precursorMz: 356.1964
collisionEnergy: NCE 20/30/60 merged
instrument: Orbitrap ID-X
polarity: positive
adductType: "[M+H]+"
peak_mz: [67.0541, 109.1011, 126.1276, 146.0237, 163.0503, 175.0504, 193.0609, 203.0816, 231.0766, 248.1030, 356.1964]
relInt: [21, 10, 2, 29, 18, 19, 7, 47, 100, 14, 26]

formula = C20H25N3O3
smiles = O=C(CCCn1c(=O)[nH]c2ccccc2c1=O)NCCC1=CCCCC1
